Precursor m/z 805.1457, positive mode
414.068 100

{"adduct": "[2M+Na]+", "formula": "C18H12F3N3O4", "instrument": "Bruker timsTOF Pro 2", "collision_energy": "20/40/60 eV combined", "ccs": "286.8"}
